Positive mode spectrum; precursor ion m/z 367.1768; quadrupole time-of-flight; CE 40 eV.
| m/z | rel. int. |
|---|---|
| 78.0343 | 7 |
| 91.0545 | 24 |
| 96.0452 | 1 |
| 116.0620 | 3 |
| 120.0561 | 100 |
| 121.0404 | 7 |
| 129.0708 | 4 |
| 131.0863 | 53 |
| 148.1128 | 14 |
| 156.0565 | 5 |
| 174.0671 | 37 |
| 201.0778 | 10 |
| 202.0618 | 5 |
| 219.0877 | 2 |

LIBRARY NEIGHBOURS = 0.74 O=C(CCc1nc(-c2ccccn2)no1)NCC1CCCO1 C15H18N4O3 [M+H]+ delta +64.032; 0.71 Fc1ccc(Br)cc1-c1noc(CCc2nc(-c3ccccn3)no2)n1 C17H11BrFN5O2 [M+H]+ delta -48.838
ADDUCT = [M+H]+
FORMULA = C20H22N4O3
SMILES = CC(NC(=O)CCc1nc(-c2ccccn2)no1)C(O)Cc1ccccc1
